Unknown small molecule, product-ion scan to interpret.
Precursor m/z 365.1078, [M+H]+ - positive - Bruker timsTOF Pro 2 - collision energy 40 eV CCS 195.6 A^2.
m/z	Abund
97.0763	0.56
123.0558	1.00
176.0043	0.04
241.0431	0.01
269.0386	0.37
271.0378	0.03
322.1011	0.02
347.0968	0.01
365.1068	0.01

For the [M+H]+ case the neutral comes to 365.1078 - 1.0073 = 364.1005 Da.
Taking C19H16N4O2S from the 131 candidates at 10 ppm (+3.1 ppm error, RDBE 14).
Fragment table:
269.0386 C14H9N2O2S+, loss of C5H8N2
176.0043 C8H4N2OS+, loss of C11H13N2O
123.0558 C6H7N2O+, loss of C13H10N2OS
97.0763 C5H9N2+, loss of C14H8N2O2S
It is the C19H16N4O2S compound drawn as Cc1cc(C(=O)Nc2nc3ccc(Oc4ccccc4)cc3s2)n(C)n1.
